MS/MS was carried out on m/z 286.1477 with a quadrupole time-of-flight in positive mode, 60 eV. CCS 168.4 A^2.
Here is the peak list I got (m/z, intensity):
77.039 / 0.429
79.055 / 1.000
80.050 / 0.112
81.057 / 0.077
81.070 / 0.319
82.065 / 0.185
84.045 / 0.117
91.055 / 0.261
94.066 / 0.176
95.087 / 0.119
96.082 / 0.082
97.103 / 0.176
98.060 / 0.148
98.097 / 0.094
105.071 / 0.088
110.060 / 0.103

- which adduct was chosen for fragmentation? [M+H]+
- Elemental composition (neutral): C14H23NO3S
- Compound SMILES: C1(C2CN(C(=O)C3CCCC3(C)C)C2)CS(=O)(=O)C1
- Which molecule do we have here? 3-[1-(2,2-dimethylcyclopentanecarbonyl)azetidin-3-yl]-1lambda6-thietane-1,1-dione
